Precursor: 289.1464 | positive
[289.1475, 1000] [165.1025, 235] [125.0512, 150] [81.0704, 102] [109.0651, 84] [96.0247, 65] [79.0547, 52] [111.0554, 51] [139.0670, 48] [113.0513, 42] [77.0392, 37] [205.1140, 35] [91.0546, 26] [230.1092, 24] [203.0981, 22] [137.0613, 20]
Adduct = [M+H]+
Candidate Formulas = C15H17FN4O (+1.7 ppm), C7H21FN6O3S (+3.9 ppm), C14H22ClFN2O (-4.7 ppm), C18H16N4 (+5.6 ppm), C9H22ClFN4O3 (+9.3 ppm); 23 CHNOPSFCl formulas within 10 ppm
Formula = C15H17FN4O
Smiles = C1CCC2(c3nnc(C)o3)CN(c3ncccc3F)CC12
Name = 2-[(3aR,6aR)-3a-(5-methyl-1,3,4-oxadiazol-2-yl)-octahydrocyclopenta[c]pyrrol-2-yl]-3-fluoropyridine
Instrument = Bruker timsTOF Pro 2
Collision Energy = 20/40/60 eV combined
Ccs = 161.4
